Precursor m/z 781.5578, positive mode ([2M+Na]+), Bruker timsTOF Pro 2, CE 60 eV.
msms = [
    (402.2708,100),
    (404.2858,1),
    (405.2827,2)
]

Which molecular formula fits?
C21H37N3O3
Rings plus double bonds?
5
